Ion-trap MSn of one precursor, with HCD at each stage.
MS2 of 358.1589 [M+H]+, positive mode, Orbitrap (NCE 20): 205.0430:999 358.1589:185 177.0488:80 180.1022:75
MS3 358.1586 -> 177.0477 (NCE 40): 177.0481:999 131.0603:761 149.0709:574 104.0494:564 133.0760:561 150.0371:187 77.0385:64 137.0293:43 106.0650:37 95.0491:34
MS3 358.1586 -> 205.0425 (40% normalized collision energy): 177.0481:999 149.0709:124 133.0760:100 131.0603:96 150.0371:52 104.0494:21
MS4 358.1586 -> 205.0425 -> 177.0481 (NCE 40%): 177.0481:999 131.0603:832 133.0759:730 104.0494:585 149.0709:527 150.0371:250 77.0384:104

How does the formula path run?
C19H24N3O2S+ -(C10H15NO2)-> C9H9N2S+
C19H24N3O2S+ -(C9H15NO)-> C10H9N2OS+ -(CO)-> C9H9N2S+
{"formula": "C19H23N3O2S", "smiles": "COCCn1c(C)cc(C(=O)CSc2nc(C)cc(C)c2C#N)c1C"}
